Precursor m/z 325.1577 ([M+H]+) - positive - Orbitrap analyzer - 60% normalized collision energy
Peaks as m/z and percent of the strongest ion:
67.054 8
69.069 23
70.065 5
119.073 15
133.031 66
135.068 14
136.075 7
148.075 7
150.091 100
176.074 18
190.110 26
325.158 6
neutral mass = 324.1508
formula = C16H24N2O3S
rdbe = 6
groups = methoxy; tertiary amine; aniline nitrogen; benzene ring; piperazine
smiles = COc1cccc(N2CCN(CC3CCS(=O)(=O)C3)CC2)c1
